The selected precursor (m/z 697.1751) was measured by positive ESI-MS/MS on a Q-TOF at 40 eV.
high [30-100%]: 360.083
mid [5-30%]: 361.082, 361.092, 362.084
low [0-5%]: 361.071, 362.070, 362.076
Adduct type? [2M+Na]+
Neutral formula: C15H19N3O2S2
Count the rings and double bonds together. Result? 8
